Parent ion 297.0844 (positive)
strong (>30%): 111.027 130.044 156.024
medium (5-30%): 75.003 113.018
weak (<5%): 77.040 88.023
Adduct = [M+H]+
Formula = C12H16N4OS2
Smiles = CCc1nnc(NC(=O)N(C)C(C)c2cccs2)s1
Instrument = Bruker timsTOF Pro 2
Collision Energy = 40 eV
Ccs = 167.1
